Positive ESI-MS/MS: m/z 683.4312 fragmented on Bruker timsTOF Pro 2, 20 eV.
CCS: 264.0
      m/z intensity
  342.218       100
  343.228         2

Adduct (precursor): [2M+H]+. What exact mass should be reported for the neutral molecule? 341.2103. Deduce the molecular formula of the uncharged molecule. C20H27N3O2. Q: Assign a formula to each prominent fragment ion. 342.218 C20H28N3O2+.
